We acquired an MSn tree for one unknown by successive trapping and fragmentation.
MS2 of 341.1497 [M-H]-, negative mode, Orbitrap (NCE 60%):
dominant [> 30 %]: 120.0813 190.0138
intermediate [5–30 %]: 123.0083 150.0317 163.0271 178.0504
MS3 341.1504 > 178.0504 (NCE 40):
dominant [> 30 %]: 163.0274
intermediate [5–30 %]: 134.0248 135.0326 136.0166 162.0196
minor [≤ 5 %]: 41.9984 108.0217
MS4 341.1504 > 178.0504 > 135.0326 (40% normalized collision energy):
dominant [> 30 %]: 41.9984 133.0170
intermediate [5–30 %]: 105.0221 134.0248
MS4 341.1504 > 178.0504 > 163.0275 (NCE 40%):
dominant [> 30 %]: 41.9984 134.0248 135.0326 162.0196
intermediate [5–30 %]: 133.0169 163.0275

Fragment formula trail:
C19H21N2O4- -(C10H13NO)-> C9H8NO3- -(C2H3O)-> C7H5NO2-
C19H21N2O4- -(C10H13NO)-> C9H8NO3- -(CH3)-> C8H5NO3-
1. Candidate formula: C19H22N2O4
2. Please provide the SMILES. COc1ccc(C(=O)NCC(=O)Nc2cc(C)cc(C)c2)cc1OC
